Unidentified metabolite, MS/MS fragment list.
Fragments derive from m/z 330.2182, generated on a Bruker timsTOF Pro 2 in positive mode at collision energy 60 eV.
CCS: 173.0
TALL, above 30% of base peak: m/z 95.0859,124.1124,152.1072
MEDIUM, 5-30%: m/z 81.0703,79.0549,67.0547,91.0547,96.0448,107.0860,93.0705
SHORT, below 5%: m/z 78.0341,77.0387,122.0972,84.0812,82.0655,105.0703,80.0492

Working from [M+H]+: M = 330.2182 - 1.0073 = 329.2109 Da.
20 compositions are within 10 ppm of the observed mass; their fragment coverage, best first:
C16H28FN3O3 -1.7 ppm, 100%
C19H27N3O2 +1.8 ppm, 100%
C17H32NO3P -3.2 ppm, 100%
C12H24FN9O +6.5 ppm, 100%
C16H31N3O2S -8.4 ppm, 100%
Parsimony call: C19H27N3O2 (+1.8 ppm, RDBE 8) beats C16H28FN3O3, which covers the fragments equally but needs more heteroatom kinds.
Fragment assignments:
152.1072 C9H14NO+, loss of C10H14N2O
124.1124 C8H14N+, loss of C11H14N2O2
107.0860 C8H11+, loss of C11H17N3O2
96.0448 C5H6NO+, loss of C14H22N2O
95.0859 C7H11+, loss of C12H17N3O2
91.0547 C7H7+, loss of C12H21N3O2
81.0703 C6H9+, loss of C13H19N3O2
79.0549 C6H7+, loss of C13H21N3O2
67.0547 C5H7+, loss of C14H21N3O2
Give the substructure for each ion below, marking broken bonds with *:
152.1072 *C(=O)C12CCCCC1CNC2
124.1124 *C12CCCCC1CNC2
96.0448 *Oc1ccccn1
Identity: (3aS,7aR)-3a-[4-(pyridin-2-yloxy)piperidine-1-carbonyl]-octahydro-1H-isoindole, C19H27N3O2, structure O=C(N1CCC(Oc2ccccn2)CC1)C12CCCCC1CNC2.
